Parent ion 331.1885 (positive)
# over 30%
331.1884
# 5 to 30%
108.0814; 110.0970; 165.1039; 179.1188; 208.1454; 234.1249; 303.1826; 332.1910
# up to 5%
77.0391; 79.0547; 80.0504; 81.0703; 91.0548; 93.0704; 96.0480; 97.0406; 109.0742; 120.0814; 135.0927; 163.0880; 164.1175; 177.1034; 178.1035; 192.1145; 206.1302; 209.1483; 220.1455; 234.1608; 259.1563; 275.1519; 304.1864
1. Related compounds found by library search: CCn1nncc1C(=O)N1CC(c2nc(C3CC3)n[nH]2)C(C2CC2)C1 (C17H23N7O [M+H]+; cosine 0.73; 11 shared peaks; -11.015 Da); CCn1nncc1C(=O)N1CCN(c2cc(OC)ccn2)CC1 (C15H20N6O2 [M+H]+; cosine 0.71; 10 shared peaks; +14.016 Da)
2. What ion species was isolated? [M+H]+
3. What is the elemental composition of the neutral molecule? C16H22N6O2
4. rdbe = 9
5. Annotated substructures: amide; pyrrolidine
6. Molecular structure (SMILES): n1nc(CC)oc1C12CCCC1CN(C(=O)c1cnnn1CC)C2
7. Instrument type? Bruker timsTOF Pro 2
8. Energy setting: stepped 20/40/60 eV
9. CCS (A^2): 180.4
